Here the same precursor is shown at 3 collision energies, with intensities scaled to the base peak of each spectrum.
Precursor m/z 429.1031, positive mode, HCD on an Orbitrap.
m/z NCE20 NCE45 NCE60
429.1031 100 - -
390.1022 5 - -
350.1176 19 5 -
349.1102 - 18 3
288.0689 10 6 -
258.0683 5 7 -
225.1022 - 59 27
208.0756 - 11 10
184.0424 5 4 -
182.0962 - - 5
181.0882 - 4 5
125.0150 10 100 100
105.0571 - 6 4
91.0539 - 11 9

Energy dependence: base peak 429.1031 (C22H22ClN2O3S+) at low CE -> 125.0150 (C7H6Cl+) at high CE.
- Which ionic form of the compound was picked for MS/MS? [M+H]+
- Which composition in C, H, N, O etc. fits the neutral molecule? C22H21ClN2O3S
- Molecular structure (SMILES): CS(=O)(=O)N(Cc1ccc(C(=O)NCc2ccccc2Cl)cc1)c1ccccc1
